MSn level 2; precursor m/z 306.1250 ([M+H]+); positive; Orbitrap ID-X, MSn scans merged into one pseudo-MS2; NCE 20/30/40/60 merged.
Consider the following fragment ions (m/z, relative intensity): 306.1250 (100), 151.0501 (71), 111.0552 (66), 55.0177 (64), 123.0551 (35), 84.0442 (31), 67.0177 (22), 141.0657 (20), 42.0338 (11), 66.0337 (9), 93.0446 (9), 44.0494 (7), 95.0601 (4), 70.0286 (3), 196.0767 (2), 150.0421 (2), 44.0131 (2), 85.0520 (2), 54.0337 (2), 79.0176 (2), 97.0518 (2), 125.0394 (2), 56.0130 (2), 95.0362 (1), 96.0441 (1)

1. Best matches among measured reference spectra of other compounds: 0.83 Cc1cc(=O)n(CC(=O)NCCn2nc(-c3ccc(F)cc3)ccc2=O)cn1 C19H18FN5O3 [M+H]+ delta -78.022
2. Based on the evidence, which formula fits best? C15H16FN3O3
3. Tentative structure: Cc1cc(=O)n(CC(=O)NCCOc2ccc(F)cc2)cn1
